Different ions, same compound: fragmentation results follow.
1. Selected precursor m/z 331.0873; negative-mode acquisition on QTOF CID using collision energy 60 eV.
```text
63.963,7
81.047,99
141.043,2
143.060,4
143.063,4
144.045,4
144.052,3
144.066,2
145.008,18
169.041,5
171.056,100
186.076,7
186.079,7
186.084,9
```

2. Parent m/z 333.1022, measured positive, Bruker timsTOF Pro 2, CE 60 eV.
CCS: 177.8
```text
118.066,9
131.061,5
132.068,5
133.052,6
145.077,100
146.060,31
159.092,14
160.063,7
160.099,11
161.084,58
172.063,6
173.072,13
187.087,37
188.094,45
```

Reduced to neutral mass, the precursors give 332.0946 from 331.0873 as [M-H]-, 332.0949 from 333.1022 as [M+H]+.
1. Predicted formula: C15H16N4O3S
2. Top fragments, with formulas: from the [M-H]- precursor, 171.056 C10H7N2O-; 169.041 C10H5N2O-; 145.008 C4H5N2O2S-; 81.047 C4H5N2-; 63.963 O2S-
3. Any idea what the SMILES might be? CCc1cc(=O)c2cc(NS(=O)(=O)c3cn(C)cn3)ccc2[nH]1
